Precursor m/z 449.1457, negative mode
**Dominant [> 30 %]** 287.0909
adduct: [M-H]-
neutral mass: 450.1526
formula: C22H26O10
np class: Shikimates and Phenylpropanoids / Flavonoids / Chalcones
name: 4-Methoxyphlorizin
smiles: COc1ccc(CCC(=O)c2c(O)cc(O)cc2OC2OC(CO)C(O)C(O)C2O)cc1
reported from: Iryanthera sagotiana
instrument: Orbitrap ID-X
collision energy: NCE 15
